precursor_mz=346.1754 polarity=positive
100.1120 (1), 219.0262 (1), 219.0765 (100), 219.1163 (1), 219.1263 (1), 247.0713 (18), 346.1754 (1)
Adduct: [M+H]+
Candidate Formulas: C14H27F3NO3P (+0.2 ppm), C18H23N3O4 (-2.1 ppm), C11H20FN9O3 (+2.3 ppm); 24 CHNOPSFCl formulas within 5 ppm
Formula: C18H23N3O4
Fragments: 247.0713 C12H11N2O4+, 219.0765 C11H11N2O3+
Rdbe: 9
Smiles: CC1CCN(C(=O)CN2CCN(c3ccc4c(c3)OCO4)C2=O)CC1
Instrument: Orbitrap ID-X
Collision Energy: 30% (normalized)
